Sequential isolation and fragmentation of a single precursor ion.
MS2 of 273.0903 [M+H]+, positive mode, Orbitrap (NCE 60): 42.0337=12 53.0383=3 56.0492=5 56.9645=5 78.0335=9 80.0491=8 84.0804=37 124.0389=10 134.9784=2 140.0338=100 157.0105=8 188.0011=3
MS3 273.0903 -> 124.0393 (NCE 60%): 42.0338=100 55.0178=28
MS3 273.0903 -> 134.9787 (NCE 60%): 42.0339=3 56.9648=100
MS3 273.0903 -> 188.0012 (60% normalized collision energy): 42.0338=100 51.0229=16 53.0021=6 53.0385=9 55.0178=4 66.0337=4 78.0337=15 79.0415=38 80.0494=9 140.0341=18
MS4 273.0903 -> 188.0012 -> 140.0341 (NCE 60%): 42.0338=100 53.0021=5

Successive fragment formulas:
C11H17N2O4S+ -(C5H11NO2S)-> C6H6NO2+
C11H17N2O4S+ -(C5H11N)-> C6H6NO4S+ -(OS)-> C6H6NO3+
Q: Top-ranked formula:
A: C11H16N2O4S
Q: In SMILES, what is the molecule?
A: Cn1cc(S(=O)(=O)N2CCCCC2)cc1C(=O)O
Q: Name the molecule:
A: 1-methyl-4-(piperidine-1-sulfonyl)-1H-pyrrole-2-carboxylic acid
